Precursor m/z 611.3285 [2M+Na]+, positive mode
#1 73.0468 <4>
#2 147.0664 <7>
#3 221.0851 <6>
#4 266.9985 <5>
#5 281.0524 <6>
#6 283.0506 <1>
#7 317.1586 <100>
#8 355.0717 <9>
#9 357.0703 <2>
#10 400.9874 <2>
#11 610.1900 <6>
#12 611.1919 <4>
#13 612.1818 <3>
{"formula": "C14H22N4O3", "fragments": "317.1586 C14H22N4NaO3+, 147.0664 C7H7N4+", "smiles": "n1cnn(CCCC(=O)N2CCCCC2CCC(=O)O)c1", "instrument": "Bruker timsTOF Pro 2", "collision_energy": "20/40/60 eV combined", "ccs": "230.7"}
